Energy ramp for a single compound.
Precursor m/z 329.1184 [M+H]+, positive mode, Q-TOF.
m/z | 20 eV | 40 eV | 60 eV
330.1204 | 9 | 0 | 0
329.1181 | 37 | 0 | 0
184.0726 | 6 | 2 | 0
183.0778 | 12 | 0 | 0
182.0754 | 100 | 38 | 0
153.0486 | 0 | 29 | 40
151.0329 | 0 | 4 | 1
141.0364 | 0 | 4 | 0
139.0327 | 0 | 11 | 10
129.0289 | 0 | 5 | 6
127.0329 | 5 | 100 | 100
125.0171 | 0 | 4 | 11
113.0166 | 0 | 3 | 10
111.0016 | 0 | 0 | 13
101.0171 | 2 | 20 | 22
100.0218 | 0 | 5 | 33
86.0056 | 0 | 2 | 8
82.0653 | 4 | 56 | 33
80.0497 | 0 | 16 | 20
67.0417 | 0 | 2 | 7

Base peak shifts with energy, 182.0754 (C8H12N3S+) first, then 127.0329 (C5H7N2S+) at the top of the ramp.
- Which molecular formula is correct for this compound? C15H16N6OS
- Structure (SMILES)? c1cncc(-c2noc(CN3CCN(c4nccs4)CC3)n2)c1
